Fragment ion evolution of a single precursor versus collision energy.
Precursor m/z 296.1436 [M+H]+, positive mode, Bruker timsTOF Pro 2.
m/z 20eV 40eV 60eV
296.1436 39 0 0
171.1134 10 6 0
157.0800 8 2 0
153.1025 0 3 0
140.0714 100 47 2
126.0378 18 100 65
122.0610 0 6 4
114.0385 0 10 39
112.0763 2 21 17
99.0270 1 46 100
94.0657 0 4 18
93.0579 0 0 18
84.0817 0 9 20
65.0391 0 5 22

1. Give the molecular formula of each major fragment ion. 171.1134 C8H15N2O2+, 140.0714 C7H10NO2+, 126.0378 C6H8NS+, 114.0385 C5H8NS+, 112.0763 C6H10NO+, 94.0657 C6H8N+, 93.0579 C6H7N+, 84.0817 C5H10N+
2. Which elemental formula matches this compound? C14H21N3O2S
3. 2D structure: CCc1cnc(CN(C)C(=O)C2CCN(C)C(=O)C2)s1
